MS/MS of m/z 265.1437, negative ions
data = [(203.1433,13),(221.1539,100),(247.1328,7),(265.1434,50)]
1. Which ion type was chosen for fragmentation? [M-H]-
2. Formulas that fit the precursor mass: C13H24F2OS (-2.3 ppm), C8H19FN6O3 (+2.7 ppm), C15H22O4 (-3.1 ppm); 6 CHNOPSFCl formulas within 5 ppm
3. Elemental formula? C15H22O4
4. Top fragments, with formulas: 247.1328 C15H19O3-, 221.1539 C14H21O2-, 203.1433 C14H19O-
5. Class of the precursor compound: Lipids and lipid-like molecules > Prenol lipids > Terpene lactones
6. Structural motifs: lactone, alcohol
7. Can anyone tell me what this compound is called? 5,9-dihydroxy-5,7,7-trimethyl-4,5a,6,8,8a,9-hexahydro-1H-azuleno[5,6-c]furan-3-one
8. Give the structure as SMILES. C1(O)C2=C(CC(C)(O)C3CC(C)(C)CC13)C(=O)OC2
9. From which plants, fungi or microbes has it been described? Lactarius vellereus, Lactarius piperatus, Russula sardonia and 6 more
10. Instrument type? Orbitrap ID-X
11. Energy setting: 20% (normalized)
